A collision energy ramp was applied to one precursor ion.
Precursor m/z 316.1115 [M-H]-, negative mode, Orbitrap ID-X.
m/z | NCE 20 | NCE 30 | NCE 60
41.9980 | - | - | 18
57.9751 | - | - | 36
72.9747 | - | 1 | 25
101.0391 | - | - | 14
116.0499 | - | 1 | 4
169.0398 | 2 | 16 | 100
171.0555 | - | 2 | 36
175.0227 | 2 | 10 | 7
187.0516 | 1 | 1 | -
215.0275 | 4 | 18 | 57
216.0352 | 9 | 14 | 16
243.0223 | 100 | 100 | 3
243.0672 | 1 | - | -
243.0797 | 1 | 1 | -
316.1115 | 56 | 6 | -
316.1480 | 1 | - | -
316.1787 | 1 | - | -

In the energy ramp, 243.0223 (C12H7N2O2S-) starts as the base peak and 169.0398 (C10H5N2O-) ends as it.
Question: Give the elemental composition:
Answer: C16H19N3O2S
Question: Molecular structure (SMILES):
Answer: CCN(CC)C(=O)CSc1nc(=O)cc(-c2ccccc2)[nH]1
